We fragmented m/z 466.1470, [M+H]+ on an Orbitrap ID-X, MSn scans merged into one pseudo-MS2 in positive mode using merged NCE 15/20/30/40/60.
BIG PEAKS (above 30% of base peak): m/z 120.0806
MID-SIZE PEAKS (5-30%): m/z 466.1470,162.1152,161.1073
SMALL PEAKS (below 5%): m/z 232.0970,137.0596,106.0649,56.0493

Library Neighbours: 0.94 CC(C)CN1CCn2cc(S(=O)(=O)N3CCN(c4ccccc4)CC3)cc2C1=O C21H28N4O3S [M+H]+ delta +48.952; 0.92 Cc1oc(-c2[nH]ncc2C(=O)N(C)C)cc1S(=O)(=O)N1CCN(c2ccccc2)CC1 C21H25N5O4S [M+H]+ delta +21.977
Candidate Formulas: C17H24FN3O11 (+0.5 ppm), C21H27N3O5S2 (+1.1 ppm), C20H29ClFNO6S (+2.0 ppm), C15H29FNO12P (-3.0 ppm); 134 CHNOPSFCl formulas within 5 ppm
Formula: C21H27N3O5S2
Precursor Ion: C21H28N3O5S2+
Fragments: 162.1152 C10H14N2+; 161.1073 C10H13N2+; 120.0806 C8H10N+
Groups: methoxy; aniline nitrogen; sulfonamide; benzene ring; piperazine
Smiles: COc1ccc(N2CCCCS2(=O)=O)cc1S(=O)(=O)N1CCN(c2ccccc2)CC1
